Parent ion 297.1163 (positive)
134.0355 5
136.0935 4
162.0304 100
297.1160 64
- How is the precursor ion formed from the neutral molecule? [M+H]+
- Candidate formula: C13H14F2N4O2
- Best-matching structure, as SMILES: O=C(c1ccc2[nH]c(=O)[nH]c2n1)N1CCC(C(F)F)CC1
- Instrument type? Bruker timsTOF Pro 2
- Which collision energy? 20 eV
- Collision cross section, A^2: 165.4
